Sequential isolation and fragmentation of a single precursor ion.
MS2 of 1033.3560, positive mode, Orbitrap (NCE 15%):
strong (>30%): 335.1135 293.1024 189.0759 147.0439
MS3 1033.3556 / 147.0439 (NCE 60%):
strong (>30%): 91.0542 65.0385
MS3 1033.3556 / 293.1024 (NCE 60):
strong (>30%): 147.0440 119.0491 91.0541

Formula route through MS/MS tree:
C49H61O24+, minus C40H54O22 gives C9H7O2+
adduct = [M+H]+
formula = C49H60O24
smiles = C(=CC(=O)OC1C(O)C(OC2C(C)OC(c3c(O)cc(OC4OC(CO)C(O)C4O)c(C(=O)CCc4ccc(O)cc4)c3O)C(O)C2O)OC(C)C1OC1OC(C)C(OC(C)=O)C(O)C1O)c1ccc(O)cc1
